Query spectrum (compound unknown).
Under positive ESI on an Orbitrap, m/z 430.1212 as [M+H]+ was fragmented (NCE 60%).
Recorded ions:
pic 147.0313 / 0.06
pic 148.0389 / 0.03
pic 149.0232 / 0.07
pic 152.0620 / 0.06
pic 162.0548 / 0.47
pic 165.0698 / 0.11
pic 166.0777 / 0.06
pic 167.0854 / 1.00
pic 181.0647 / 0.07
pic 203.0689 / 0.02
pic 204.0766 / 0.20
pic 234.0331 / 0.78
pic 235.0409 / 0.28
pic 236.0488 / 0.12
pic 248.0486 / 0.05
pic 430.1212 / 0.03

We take [M+H]+, so the intact neutral weighs 430.1212 - 1.0073 = 429.1139 Da.
Of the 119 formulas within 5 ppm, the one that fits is C24H19N3O3S (-1.8 ppm, RDBE 17).
Going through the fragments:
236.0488 C10H10N3O2S+, loss of C14H10O
234.0331 C10H8N3O2S+, loss of C14H12O
204.0766 C10H10N3O2+, loss of C14H10OS
181.0647 C13H9O+, loss of C11H11N3O2S
167.0854 C13H11+, loss of C11H9N3O3S
165.0698 C13H9+, loss of C11H11N3O3S
152.0620 C12H8+, loss of C12H12N3O3S
Substructure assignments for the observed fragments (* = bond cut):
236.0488 *Sc1nnc(-c2ccc3c(c2)OCO3)n1C
234.0331 *Sc1nnc(-c2ccc3c(c2)OCO3)n1C
204.0766 *c1nnc(-c2ccc3c(c2)OCO3)n1C
181.0647 *C(=O)c1ccc(-c2ccccc2)cc1
Structure: Cn1c(SCC(=O)c2ccc(-c3ccccc3)cc2)nnc1-c1ccc2c(c1)OCO2 (C24H19N3O3S).
